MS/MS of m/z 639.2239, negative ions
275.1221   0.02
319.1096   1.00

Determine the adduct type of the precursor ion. [2M-H]-. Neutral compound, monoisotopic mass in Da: 320.1161. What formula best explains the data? C19H16N2O3. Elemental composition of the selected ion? C38H31N4O6-. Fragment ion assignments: 319.1096 C19H15N2O3-. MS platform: Bruker timsTOF Pro 2. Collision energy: 40 eV. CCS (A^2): 243.8.
